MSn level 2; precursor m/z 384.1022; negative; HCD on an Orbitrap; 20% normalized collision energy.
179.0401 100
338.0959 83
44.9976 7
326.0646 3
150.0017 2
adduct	[M+HCOO]-
formula	C18H17N3O2S
precursor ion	C19H18N3O4S-
smiles	CCC(=O)Nc1ccc(SCc2nnc(-c3ccccc3)o2)cc1
name	N-(4-{[(5-PHENYL-1,3,4-OXADIAZOL-2-YL)METHYL]SULFANYL}PHENYL)PROPANAMIDE
